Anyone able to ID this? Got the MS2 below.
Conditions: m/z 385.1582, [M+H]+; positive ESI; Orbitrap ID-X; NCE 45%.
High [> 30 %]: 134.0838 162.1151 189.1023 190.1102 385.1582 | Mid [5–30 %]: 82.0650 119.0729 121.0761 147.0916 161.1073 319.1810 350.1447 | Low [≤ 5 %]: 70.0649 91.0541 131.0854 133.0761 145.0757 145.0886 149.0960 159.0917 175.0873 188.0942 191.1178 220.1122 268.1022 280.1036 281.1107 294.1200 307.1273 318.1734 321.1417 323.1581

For [M+H]+ the neutral molecule weighs 385.1582 - 1.0073 = 384.1509.
Accurate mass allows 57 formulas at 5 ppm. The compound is C21H24N2O3S (+0.4 ppm, 11 rings plus double bonds).
Fragment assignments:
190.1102 C11H14N2O+, loss of C10H11O2S
189.1023 C11H13N2O+, loss of C10H12O2S
162.1151 C10H14N2+, loss of C11H11O3S
161.1073 C10H13N2+, loss of C11H12O3S
147.0916 C9H11N2+, loss of C12H14O3S
134.0838 C8H10N2+, loss of C13H15O3S
121.0761 C7H9N2+, loss of C14H16O3S
119.0729 C8H9N+, loss of C13H16NO3S
82.0650 C5H8N+, loss of C16H17NO3S
Final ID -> O=C1CCCCN1c1cccc(NS(=O)(=O)c2ccc3c(c2)CCCC3)c1 | C21H24N2O3S
